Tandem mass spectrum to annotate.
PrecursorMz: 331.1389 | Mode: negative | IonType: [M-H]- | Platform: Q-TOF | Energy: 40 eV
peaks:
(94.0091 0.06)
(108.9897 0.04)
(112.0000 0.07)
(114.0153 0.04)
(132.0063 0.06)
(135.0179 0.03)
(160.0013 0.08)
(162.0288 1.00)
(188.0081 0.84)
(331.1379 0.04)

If [M-H]- is correct, the neutral compound is 331.1389 + 1.0073 = 332.1462 Da.
Formula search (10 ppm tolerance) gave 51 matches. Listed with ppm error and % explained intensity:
C14H19F3N4O2 +0.5 ppm, 100%
C9H25FN6O2S2 -0.8 ppm, 97%
C12H24N6OS2 +2.6 ppm, 100%
C12H24N6OS2 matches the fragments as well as C14H19F3N4O2; still, the formula is C14H19F3N4O2 (+0.5 ppm, RDBE 6).
How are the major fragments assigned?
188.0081 C6HF3N3O-, loss of C8H17NO
162.0288 C5H3F3N3-, loss of C9H15NO2
132.0063 C5HF3N-, loss of C9H17N3O2
114.0153 C5H2F2N-, loss of C9H16FN3O2
112.0000 C5F2N-, loss of C9H18FN3O2
Bond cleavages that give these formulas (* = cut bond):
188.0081 *C(=O)Nc1ccc(C(F)(F)F)nn1
162.0288 *Nc1ccc(C(F)(F)F)nn1
Pretty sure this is CC(C)CC1COCCN1C(=O)Nc1ccc(C(F)(F)F)nn1 - formula checks out as C14H19F3N4O2.
